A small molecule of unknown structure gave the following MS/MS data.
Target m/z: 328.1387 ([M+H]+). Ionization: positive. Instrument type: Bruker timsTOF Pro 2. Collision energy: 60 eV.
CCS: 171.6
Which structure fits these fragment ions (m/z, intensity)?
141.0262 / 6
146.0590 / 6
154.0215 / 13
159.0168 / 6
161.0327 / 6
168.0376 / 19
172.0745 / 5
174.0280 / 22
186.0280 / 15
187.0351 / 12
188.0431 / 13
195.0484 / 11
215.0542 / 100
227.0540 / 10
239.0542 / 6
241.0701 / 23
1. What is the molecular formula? C14H16F3N5O
2. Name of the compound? N-methyl-1-[2-(trifluoromethyl)pyrazolo[1,5-a]pyrazin-4-yl]piperidine-4-carboxamide
3. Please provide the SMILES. CNC(=O)C1CCN(c2nccn3nc(C(F)(F)F)cc23)CC1
